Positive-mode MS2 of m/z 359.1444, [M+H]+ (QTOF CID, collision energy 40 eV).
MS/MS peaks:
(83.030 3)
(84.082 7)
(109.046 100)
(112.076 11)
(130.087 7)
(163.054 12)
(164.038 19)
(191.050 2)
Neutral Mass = 358.1363
Precursor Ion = C16H24FN2O4S+
Fragments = 164.038 C5H10NO3S+; 130.087 C6H12NO2+; 112.076 C6H10NO+; 109.046 C7H6F+; 84.082 C5H10N+
Diagnostic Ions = 109.046 = fluorobenzyl; 84.082 = tetrahydropyridinium (piperidine type)
Formula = C16H23FN2O4S
Rdbe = 6
Groups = carboxylic acid, sulfonamide, benzene ring, piperidine, aryl fluoride
Smiles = CCC(Cc1ccc(F)cc1)NS(=O)(=O)N1CCC(C(=O)O)CC1
